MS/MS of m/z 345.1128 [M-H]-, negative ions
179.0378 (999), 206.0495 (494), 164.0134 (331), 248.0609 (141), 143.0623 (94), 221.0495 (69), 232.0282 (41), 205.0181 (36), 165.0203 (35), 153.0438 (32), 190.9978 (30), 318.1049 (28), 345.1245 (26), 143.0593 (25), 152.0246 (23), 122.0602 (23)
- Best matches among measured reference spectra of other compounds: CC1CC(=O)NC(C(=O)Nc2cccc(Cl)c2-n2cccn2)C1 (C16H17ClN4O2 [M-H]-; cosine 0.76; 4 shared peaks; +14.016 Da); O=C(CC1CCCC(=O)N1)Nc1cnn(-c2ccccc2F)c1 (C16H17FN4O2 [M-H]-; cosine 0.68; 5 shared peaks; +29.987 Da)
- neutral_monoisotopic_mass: 346.1197
- Deduce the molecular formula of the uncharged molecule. C17H19ClN4O2
- SMILES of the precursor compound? Cc1c(NC(=O)CC2CCCC(=O)N2)cnn1-c1cccc(Cl)c1
- Compound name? N-[1-(3-chlorophenyl)-5-methyl-1H-pyrazol-4-yl]-2-(6-oxopiperidin-2-yl)acetamide
- Instrument: Bruker timsTOF Pro 2
- Energy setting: 40 eV
- Collision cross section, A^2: 190.4
